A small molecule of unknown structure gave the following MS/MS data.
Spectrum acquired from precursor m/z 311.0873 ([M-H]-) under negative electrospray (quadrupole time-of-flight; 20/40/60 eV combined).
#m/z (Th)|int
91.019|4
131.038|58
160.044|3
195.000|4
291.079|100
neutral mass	312.0944
precursor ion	C14H16FN2O3S-
formula	C14H17FN2O3S
groups	amide, sulfonamide, benzene ring, piperidine, aryl fluoride
smiles	CC(=O)Nc1cc(S(=O)(=O)N2CCCC3CC32)ccc1F
